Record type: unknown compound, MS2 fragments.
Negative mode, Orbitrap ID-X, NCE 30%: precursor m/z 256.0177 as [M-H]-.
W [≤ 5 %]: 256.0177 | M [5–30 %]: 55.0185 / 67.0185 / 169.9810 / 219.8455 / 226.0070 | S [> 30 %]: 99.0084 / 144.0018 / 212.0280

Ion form [M-H]-; neutral M computed as 256.0177 + 1.0073 = 257.0250.
Tolerance 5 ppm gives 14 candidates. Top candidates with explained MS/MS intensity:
C9H5F2N3O4 +0.6 ppm, 95%
C10H9FNO4P -1.3 ppm, 98%
C11H9ClFNO3 -2.0 ppm, 98%
C6H6F3N3O5 -3.8 ppm, 95%
No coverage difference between C11H9ClFNO3 and C10H9FNO4P was observed; formula = C11H9ClFNO3 (-2.0 ppm, RDBE 7).
Fragments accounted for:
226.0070 C10H6ClFNO2-, loss of formaldehyde (CH2O)
212.0280 C10H8ClFNO-, loss of carbon dioxide (CO2)
169.9810 C7H2ClFNO-, loss of C4H6O2
144.0018 C6H4ClFN-, loss of C5H4O3
99.0084 C4H3O3-, loss of C7H5ClFN
67.0185 C4H3O-, loss of C7H5ClFNO2
55.0185 C3H3O-, loss of C8H5ClFNO2
Give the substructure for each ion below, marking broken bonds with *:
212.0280 *C1CC(=O)N(c2ccc(Cl)c(F)c2)C1
169.9810 *C(=O)N(*)c1ccc(Cl)c(F)c1
144.0018 *N(*)c1ccc(Cl)c(F)c1
99.0084 *C(=O)CC(*)C(=O)O
Taken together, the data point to O=C(O)C1CC(=O)N(c2ccc(Cl)c(F)c2)C1 (C11H9ClFNO3).
